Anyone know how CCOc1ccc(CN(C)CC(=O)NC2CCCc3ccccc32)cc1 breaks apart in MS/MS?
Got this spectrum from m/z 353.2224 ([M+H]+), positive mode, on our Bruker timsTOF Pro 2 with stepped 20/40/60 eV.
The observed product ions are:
77.039;6 (C6H5+),
107.050;100 (C7H7O+),
135.081;87 (C9H11O+),
353.223;2 (C22H29N2O2+)
